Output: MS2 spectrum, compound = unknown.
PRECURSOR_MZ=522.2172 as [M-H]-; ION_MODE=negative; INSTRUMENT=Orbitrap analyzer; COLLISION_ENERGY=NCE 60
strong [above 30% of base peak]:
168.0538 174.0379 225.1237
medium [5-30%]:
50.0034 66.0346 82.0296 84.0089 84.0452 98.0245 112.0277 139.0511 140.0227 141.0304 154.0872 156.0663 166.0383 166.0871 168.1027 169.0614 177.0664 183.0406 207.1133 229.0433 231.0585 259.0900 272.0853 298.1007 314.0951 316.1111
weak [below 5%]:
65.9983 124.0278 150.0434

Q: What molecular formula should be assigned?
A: C27H33N5O4S
Q: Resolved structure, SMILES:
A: Cc1ncsc1-c1ccc(CNC(=O)C2CC(O)CN2C(=O)C(NC(=O)C2(C#N)CC2)C(C)(C)C)cc1
